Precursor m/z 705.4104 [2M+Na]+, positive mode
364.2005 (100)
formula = C20H27N3O2
precursor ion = C40H54N6NaO4+
instrument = Bruker timsTOF Pro 2
collision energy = 20/40/60 eV combined
ccs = 256.8
